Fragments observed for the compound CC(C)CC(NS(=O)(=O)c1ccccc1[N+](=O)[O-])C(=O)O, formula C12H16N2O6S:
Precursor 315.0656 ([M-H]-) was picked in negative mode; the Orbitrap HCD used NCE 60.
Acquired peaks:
    41.9980:4 [CNO-]
    45.9928:100 [NO2-]
    48.9747:2 [HOS-]
    63.9617:5 [O2S-]
    64.9695:5 [HO2S-]
    77.9647:20 [NO2S-]
    79.9566:3 [O3S-]
    92.0259:24 [C6H4O-]
    93.0337:26 [C6H5O-]
    95.0130:2 [C5H3O2-]
    107.0368:18 [C6H5NO-]
    108.0208:32
    122.0238:6 [C6H4NO2-]
    137.0346:73
    138.0186:26
    156.9953:9 [C6H5O3S-]
